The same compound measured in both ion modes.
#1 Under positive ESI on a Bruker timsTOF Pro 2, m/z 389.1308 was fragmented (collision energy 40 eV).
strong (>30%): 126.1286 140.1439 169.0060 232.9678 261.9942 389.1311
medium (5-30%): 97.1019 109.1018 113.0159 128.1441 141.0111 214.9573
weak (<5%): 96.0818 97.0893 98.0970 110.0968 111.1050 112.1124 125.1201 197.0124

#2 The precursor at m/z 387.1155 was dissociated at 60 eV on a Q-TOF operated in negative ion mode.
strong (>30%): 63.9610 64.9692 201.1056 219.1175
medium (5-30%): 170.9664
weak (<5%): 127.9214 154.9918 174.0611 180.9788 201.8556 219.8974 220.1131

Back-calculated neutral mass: 388.1235 from 389.1308 as [M+H]+, 388.1228 from 387.1155 as [M-H]-.
Suggest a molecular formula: C17H25ClN2O4S. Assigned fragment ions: from the [M-H]- precursor, 219.1175 C9H19N2O2S-; 170.9664 C7H4ClOS-; 64.9692 HO2S-; 63.9610 O2S-. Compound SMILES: Cc1c(C(=O)O)cc(Cl)cc1S(=O)(=O)NCC1N(C)CCCC1(C)C.
